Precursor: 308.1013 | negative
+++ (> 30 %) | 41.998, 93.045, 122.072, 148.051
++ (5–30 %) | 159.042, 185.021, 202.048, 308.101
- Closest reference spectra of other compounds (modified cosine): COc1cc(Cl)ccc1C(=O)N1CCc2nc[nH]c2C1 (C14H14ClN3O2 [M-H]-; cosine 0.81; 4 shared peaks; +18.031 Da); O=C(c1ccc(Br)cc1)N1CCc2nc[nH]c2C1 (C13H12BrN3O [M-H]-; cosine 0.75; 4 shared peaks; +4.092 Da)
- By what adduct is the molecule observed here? [M-H]-
- Exact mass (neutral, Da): 309.1089
- Formula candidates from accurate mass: C15H14F3N3O (-1.0 ppm), C7H18F3N5O3S (+1.1 ppm), C10H20N3O6P (-1.3 ppm); 20 CHNOPSFCl formulas within 5 ppm
- what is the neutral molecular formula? C15H14F3N3O
- What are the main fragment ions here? 122.072 C6H8N3-; 93.045 C5H5N2-; 41.998 CNO-
- Characteristic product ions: 41.998 = cyanate
- Substructures: amide; benzene ring; imidazole; trifluoromethyl
- Structure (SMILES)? O=C(Cc1cccc(C(F)(F)F)c1)N1CCc2nc[nH]c2C1
- Title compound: 1-{1H,4H,5H,6H,7H-IMIDAZO[4,5-C]PYRIDIN-5-YL}-2-[3-(TRIFLUOROMETHYL)PHENYL]ETHAN-1-ONE
- MS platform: Orbitrap ID-X
- Energy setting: NCE 30
